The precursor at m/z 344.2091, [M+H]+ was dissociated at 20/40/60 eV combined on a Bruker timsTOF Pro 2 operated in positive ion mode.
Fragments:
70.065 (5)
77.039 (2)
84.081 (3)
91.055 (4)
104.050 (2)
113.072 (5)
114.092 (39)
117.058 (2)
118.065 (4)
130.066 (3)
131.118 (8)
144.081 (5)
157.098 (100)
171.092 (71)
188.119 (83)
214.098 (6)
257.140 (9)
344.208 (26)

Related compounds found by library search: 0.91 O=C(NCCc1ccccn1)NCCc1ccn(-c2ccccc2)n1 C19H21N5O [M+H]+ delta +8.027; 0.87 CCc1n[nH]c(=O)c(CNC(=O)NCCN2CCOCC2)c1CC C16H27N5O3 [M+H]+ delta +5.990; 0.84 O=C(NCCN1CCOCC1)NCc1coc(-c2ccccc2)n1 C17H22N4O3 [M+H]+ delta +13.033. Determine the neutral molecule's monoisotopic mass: 343.2008. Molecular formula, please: C18H25N5O2. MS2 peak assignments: 257.140 C14H17N4O+; 214.098 C12H12N3O+; 188.119 C11H14N3+; 171.092 C11H11N2+; 157.098 C7H13N2O2+; 131.118 C6H15N2O+; 114.092 C6H12NO+; 70.065 C4H8N+. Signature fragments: 77.039 = phenyl. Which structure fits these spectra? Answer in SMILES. N(CCN1CCOCC1)C(=O)NCCc1ccn(-c2ccccc2)n1.
